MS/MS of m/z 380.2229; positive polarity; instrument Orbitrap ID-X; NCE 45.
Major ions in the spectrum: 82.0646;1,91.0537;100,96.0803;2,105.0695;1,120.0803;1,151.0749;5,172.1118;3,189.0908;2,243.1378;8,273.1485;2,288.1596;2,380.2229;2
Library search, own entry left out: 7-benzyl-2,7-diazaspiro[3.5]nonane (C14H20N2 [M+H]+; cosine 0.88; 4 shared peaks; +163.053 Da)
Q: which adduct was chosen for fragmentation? [M+H]+
What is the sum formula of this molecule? C24H29NO3
Compound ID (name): donepezil
Output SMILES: C1CN(Cc2ccccc2)CCC1CC1Cc2cc(OC)c(OC)cc2C1=O
